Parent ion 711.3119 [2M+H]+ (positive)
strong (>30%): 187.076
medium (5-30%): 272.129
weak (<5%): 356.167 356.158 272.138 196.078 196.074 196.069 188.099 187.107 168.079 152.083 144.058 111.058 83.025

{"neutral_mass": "355.1532", "formula": "C19H21N3O4", "precursor_ion": "C38H43N6O8+", "fragments": "272.138 C15H18N3O2+; 272.129 C16H18NO3+; 187.076 C12H11O2+", "smiles": "Cc1noc(C2CC(O)CN2C(=O)c2oc3c(C)ccc(C)c3c2C)n1", "instrument": "Bruker timsTOF Pro 2", "collision_energy": "60 eV", "ccs": "245.4"}
